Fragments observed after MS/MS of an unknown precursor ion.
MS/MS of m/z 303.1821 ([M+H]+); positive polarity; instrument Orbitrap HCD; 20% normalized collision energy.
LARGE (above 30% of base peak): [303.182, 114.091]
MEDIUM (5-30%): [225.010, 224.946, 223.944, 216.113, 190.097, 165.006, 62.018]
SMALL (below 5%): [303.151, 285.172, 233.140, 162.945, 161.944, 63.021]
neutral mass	302.1743
precursor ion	C16H23N4O2+
formula	C16H22N4O2
smiles	CCn1c(=O)c(NCCNC(=O)C(C)C)nc2ccccc21
